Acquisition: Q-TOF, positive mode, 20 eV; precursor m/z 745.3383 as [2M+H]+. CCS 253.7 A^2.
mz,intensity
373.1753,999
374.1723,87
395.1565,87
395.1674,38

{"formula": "C18H23F3N2O3"}
